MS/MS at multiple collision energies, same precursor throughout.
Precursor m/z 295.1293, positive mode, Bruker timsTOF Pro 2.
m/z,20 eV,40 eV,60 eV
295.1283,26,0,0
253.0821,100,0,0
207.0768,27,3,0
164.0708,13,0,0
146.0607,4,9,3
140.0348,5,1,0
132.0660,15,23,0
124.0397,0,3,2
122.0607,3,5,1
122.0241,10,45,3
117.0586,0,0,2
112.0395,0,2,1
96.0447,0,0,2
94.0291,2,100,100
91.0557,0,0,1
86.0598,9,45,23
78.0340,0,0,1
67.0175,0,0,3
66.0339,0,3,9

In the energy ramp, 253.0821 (C11H13N2O5+) starts as the base peak and 94.0291 (C5H4NO+) ends as it.
{"adduct": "[M+H]+", "fragments": "253.0821 C11H13N2O5+, 207.0768 C10H11N2O3+, 164.0708 C9H10NO2+, 132.0660 C5H10NO3+, 122.0241 C6H4NO2+, 94.0291 C5H4NO+, 86.0598 C4H8NO+", "formula": "C14H18N2O5", "smiles": "CC(C)Oc1cccnc1C(=O)N1CCOC(C(=O)O)C1"}
